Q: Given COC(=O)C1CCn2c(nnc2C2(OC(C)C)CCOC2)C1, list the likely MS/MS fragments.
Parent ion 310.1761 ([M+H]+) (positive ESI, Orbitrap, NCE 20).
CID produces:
strong (>30%): 310.1763
medium (5-30%): 268.1288 182.0923 250.1182
weak (<5%): 222.1240
